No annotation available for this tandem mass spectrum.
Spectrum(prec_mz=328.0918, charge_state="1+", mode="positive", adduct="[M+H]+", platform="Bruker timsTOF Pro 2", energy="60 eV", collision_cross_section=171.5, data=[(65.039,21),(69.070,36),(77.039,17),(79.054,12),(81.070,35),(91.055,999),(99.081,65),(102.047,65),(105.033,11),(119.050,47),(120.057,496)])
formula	C15H22BrNO2
smiles	CN(CC1CCOCC1)C(CO)c1cccc(Br)c1
